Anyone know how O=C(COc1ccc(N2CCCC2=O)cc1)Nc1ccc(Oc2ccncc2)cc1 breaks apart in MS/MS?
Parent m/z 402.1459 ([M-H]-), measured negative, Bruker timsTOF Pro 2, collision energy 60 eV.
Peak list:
# s [above 30% of base peak]
176.072 [C10H10NO2-], 107.037 [C6H5NO-]
# m [5-30%]
120.045 [C7H6NO-], 108.046 [C6H6NO-]
# w [below 5%]
266.108, 266.104, 148.042 [C8H6NO2-], 147.031, 134.059, 134.027 [C7H4NO2-], 108.021
CCS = 213.7
